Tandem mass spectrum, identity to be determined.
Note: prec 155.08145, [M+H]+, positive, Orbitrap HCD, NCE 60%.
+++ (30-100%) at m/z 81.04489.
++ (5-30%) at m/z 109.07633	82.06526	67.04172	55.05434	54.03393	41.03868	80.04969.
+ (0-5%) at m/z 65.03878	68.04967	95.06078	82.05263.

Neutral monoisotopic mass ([M+H]+): 155.08145 - 1.0073 = 154.0742 Da
There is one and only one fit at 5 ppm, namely C7H10N2O2 (error -0.4 ppm, RDBE 4).
Interpreting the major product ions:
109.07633 C6H9N2+, loss of formic acid (or H2O + CO) (CH2O2)
95.06078 C5H7N2+, loss of C2H4O2
82.05263 C4H6N2+, loss of C3H5O2
81.04489 C4H5N2+, loss of C3H6O2 (methyl acetate or propionic acid)
80.04969 C5H6N+, loss of C2H5NO2
55.05434 C4H7+, loss of C3H4N2O2
41.03868 C3H5+, loss of C4H6N2O2
Explained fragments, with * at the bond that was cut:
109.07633 *C(C)Cc1cnc[nH]1
95.06078 *C(*)Cc1cnc[nH]1
82.05263 *Cc1cnc[nH]1
81.04489 *Cc1cnc[nH]1
State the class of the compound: Organoheterocyclic compounds > Azoles
Correct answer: CC(Cc1cnc[nH]1)C(=O)O with formula C7H10N2O2
